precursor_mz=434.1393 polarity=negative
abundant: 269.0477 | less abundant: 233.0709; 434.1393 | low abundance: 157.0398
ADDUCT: [M-H]-
FORMULA: C23H22ClN5O2
FRAGMENTS: 233.0709 C15H9N2O-
SMILES: Cc1nn(C)c(C)c1CNC(=O)c1[nH]c2ccccc2c1NC(=O)c1ccc(Cl)cc1
INSTRUMENT: Orbitrap ID-X
COLLISION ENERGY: NCE 30
